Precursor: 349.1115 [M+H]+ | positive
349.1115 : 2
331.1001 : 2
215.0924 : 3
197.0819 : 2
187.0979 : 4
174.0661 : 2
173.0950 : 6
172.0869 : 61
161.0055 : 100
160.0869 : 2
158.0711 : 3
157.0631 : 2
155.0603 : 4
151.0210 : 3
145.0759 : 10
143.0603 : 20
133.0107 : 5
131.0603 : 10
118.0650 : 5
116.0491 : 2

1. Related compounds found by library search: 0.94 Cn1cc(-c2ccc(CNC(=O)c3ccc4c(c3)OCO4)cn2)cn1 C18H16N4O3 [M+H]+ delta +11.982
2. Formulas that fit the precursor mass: C19H16N4OS (-0.7 ppm), C9H22FN4O5PS (+2.8 ppm), C13H19Cl2FN6 (+2.9 ppm), C16H17FN4O2S (-4.0 ppm); 49 CHNOPSFCl formulas within 5 ppm
3. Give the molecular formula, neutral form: C19H16N4OS
4. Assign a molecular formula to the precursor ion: C19H17N4OS+
5. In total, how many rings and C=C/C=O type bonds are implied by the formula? 14
6. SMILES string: Cn1cc(-c2ccc(CNC(=O)c3cc4ccccc4s3)cn2)cn1
7. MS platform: Orbitrap ID-X
8. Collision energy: NCE 60%
